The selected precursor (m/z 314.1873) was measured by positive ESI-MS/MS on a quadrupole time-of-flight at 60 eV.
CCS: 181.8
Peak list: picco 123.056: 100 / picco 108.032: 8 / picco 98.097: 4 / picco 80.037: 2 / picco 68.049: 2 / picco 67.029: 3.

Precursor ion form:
[M+H]+
Best-fit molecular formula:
C18H23N3O2
Canonical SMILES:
O=C(c1cc(CC)n[nH]1)N1CCC(COc2ccccc2)CC1
